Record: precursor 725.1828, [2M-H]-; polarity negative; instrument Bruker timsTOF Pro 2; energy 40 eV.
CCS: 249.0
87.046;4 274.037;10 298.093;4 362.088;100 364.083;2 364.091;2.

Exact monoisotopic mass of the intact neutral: 363.0952
State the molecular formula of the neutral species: C15H19F2NO5S
What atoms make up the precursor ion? C30H37F4N2O10S2-
Major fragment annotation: 87.046 C4H7O2-
Structure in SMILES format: C1CN(S(=O)(=O)c2cccc(F)c2F)CCC1(O)C(C)(C)C(=O)O
